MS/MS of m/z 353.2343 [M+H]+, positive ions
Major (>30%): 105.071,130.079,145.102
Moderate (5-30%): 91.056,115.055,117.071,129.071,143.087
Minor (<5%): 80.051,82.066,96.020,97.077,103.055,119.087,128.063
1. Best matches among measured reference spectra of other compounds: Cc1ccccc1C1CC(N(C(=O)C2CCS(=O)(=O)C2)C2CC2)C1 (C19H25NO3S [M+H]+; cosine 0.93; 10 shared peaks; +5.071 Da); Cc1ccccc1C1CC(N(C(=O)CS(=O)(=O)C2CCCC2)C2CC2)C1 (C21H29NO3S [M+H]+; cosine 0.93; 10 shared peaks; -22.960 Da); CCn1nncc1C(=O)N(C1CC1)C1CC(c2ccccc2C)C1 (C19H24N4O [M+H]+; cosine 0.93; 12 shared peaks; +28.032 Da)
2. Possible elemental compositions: C21H28N4O (+2.0 ppm), C18H32N4OS (-7.5 ppm), C15H33ClN4O3 (+8.2 ppm), C21H33FOS (+9.7 ppm); 26 CHNOPSFCl formulas within 10 ppm
3. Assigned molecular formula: C21H28N4O
4. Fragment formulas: 145.102 C11H13+, 143.087 C11H11+, 130.079 C10H10+, 129.071 C10H9+, 117.071 C9H9+, 115.055 C9H7+, 105.071 C8H9+, 91.056 C7H7+
5. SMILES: Cc1ccccc1C1CC(N(C(=O)c2cn(C(C)(C)C)nn2)C2CC2)C1
6. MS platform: Bruker timsTOF Pro 2
7. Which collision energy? 40 eV
8. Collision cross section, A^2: 194.8
